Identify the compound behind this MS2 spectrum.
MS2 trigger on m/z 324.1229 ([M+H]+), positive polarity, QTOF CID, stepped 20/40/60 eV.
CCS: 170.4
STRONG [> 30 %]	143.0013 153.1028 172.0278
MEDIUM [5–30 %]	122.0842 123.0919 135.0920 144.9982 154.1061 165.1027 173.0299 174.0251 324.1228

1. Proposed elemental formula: C14H18ClN5O2
2. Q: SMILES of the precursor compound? Clc1cnc(OC)nc1NCC1CCOC1c1ccnn1C
